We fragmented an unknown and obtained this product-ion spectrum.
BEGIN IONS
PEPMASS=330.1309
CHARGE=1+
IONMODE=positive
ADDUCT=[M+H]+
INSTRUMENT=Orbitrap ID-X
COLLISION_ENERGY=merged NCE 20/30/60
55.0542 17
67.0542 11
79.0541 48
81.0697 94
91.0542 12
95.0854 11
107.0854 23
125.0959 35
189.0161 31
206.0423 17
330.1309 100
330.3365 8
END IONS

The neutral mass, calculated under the [M+H]+ assumption, is 330.1309 - 1.0073 = 329.1236 Da.
Taking C16H18F3NO3 from the 28 candidates at 5 ppm (-0.8 ppm error, RDBE 7).
Identify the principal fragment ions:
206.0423 C8H7F3NO2+, loss of C8H12O
189.0161 C8H4F3O2+, loss of C8H15NO
125.0959 C8H13O+, loss of C8H6F3NO2
107.0854 C8H11+, loss of C8H8F3NO3
95.0854 C7H11+, loss of C9H8F3NO3
91.0542 C7H7+, loss of C9H12F3NO3
81.0697 C6H9+, loss of C10H10F3NO3
79.0541 C6H7+, loss of C10H12F3NO3
55.0542 C4H7+, loss of C12H12F3NO3
Interpreted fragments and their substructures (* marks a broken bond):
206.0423 *NC(=O)c1cccc(OC(F)(F)F)c1
189.0161 *C(=O)c1cccc(OC(F)(F)F)c1
125.0959 *C1CCC12CCOCC2
79.0541 *c1cccc(*)c1
The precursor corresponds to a C16H18F3NO3 species with structure O=C(NC1CCC12CCOCC2)c1cccc(OC(F)(F)F)c1.
